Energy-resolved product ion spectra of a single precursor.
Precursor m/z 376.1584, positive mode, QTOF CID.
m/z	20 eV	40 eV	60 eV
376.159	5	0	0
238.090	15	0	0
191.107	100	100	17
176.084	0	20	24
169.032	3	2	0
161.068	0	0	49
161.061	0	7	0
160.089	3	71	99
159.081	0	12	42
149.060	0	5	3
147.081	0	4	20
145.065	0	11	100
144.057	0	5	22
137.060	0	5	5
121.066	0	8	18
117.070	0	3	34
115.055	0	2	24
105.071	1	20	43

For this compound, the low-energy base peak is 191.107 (C12H15O2+) and the high-energy base peak is 145.065 (C10H9O+).
How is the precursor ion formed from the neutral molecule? [M+H]+
Determine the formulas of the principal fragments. 238.090 C12H16NO2S+; 191.107 C12H15O2+; 176.084 C11H12O2+; 160.089 C11H12O+; 159.081 C11H11O+; 147.081 C10H11O+; 145.065 C10H9O+; 144.057 C10H8O+
Based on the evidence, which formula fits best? C20H25NO4S
Please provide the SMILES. COc1ccc(C2CCCN2S(=O)(=O)c2cc(C)ccc2C)cc1OC
